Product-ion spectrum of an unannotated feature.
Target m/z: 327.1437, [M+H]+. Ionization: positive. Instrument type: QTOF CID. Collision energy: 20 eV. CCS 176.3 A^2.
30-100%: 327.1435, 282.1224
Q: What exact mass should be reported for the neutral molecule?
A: 326.1354
Q: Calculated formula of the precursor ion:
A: C15H18F3N4O+
Q: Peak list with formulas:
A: 282.1224 C14H15F3N3+
Q: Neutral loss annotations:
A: CH3NO (formamide (or NH3 + CO)) to 282.1224
Q: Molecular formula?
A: C15H17F3N4O
Q: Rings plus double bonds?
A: 8
Q: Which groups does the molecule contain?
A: amide; tertiary amine; aniline nitrogen; nitrile; benzene ring; piperazine; trifluoromethyl
Q: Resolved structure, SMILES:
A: CC(C(N)=O)N1CCN(c2cc(C#N)ccc2C(F)(F)F)CC1
